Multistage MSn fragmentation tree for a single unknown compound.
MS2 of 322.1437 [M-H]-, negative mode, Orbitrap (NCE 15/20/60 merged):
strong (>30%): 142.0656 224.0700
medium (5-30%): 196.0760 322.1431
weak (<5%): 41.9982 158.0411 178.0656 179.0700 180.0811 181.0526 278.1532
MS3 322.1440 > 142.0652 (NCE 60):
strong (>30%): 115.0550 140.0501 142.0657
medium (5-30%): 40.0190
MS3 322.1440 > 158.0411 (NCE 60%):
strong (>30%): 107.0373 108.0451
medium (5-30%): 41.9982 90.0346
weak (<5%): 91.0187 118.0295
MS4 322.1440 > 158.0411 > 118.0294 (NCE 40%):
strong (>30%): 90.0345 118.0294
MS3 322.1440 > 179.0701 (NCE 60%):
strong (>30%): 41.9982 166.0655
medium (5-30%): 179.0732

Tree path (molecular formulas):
C20H20NO3- -(C10H12O3)-> C10H8N-
C20H20NO3- -(C10H9N)-> C10H11O3-
- Give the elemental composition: C20H21NO3
- Structure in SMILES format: O=C1CC(C(=O)Nc2cccc3ccccc23)C2(CCCCC2)O1
